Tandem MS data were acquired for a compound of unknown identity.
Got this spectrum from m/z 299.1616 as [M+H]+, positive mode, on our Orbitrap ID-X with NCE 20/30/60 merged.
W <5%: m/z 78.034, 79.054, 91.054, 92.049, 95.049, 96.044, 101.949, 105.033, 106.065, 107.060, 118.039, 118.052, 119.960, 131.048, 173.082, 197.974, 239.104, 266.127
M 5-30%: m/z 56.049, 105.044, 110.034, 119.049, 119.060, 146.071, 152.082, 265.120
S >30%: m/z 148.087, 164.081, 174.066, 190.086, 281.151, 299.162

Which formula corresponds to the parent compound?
C15H18N6O
Translate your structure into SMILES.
Cc1nn(C)c2ncc(C(=O)Nc3cc(C(C)C)[nH]n3)cc12
